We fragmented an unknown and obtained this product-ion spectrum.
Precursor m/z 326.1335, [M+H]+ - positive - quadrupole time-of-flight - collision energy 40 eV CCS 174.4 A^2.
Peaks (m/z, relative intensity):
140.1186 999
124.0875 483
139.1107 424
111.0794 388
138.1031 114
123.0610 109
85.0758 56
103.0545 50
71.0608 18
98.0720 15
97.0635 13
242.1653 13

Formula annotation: C15H20FN3O2S
Annotation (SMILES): CC(C)c1nnc(CS(=O)(=O)C(C)c2ccc(F)cc2)n1C
